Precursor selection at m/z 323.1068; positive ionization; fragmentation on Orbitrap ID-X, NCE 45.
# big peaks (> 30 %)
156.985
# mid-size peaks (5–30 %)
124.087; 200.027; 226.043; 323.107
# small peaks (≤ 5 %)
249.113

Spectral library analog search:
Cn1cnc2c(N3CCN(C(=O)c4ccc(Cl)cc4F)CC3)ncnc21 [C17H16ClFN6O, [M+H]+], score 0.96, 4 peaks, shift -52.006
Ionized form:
[M+H]+
What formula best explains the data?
C15H16ClFN4O
RDBE:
9
Which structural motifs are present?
amide; benzene ring; piperazine; imidazole; aryl fluoride; aryl chloride
Predicted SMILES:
n1(C)ccnc1N1CCN(C(=O)c2c(F)cccc2Cl)CC1
